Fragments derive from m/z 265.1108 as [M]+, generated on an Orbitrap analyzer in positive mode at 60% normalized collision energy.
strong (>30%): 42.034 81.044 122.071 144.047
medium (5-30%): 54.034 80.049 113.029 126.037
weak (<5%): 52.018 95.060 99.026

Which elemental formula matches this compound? C12H17N4OS+. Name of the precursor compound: thiamine. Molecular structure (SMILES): Cc1ncc(C[n+]2csc(CCO)c2C)c(N)n1.
